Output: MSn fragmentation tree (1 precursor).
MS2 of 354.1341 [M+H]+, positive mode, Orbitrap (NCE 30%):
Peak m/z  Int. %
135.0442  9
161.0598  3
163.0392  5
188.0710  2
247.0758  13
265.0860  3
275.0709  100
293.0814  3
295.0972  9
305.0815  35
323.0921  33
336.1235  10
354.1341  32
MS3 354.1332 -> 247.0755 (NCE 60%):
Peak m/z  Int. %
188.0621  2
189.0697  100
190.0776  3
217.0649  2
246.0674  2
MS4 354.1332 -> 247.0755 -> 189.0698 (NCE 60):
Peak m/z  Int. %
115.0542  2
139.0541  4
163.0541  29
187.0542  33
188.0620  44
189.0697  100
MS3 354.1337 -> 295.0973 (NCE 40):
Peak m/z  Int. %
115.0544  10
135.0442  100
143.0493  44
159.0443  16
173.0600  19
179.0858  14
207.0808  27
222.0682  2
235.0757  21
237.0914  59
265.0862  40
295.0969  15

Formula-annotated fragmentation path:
C20H20NO5+ -(C3H9NO3)-> C17H11O2+ -(C2H2O2)-> C15H9+
C20H20NO5+ -(C2H5NO)-> C18H15O4+
Q: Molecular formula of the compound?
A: C20H19NO5
Q: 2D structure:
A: CN1Cc2c(ccc3c2OCO3)C2C(O)Cc3cc4c(cc3C21)OCO4
Q: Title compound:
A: Chelidonine
Q: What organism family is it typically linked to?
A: Papaveraceae
